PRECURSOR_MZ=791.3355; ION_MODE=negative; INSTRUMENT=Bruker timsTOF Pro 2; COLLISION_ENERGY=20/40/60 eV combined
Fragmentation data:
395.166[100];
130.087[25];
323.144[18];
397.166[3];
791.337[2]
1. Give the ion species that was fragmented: [2M-H]-
2. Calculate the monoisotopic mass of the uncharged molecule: 396.1719
3. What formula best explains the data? C19H28N2O5S
4. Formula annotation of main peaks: 130.087 C6H12NO2-
5. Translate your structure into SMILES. CC(C)N(CCC(=O)O)C(=O)CCc1ccc(S(=O)(=O)N2CCCC2)cc1
